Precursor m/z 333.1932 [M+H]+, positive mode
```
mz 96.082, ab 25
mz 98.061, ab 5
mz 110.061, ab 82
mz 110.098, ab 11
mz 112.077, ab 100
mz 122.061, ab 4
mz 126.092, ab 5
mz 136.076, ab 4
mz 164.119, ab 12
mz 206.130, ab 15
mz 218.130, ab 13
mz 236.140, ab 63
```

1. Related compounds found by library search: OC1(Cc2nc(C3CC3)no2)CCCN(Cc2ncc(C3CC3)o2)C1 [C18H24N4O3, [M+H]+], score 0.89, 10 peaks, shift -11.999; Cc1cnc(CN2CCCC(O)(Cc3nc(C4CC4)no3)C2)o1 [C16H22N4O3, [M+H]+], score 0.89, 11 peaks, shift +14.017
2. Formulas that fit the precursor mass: C12H27F3N4OS (+0.5 ppm), C17H24N4O3 (+3.3 ppm), C15H26F2N4S (+3.9 ppm); 25 CHNOPSFCl formulas within 10 ppm
3. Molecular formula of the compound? C17H24N4O3
4. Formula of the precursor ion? C17H25N4O3+
5. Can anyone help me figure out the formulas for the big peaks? 236.140 C12H18N3O2+, 112.077 C6H10NO+, 110.061 C6H8NO+
6. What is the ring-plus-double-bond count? 8
7. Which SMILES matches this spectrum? Cc1nc(CN2CCCC(O)(Cc3nc(C4CC4)no3)C2)oc1C
8. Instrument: Bruker timsTOF Pro 2
9. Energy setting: 40 eV
10. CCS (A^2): 182.0
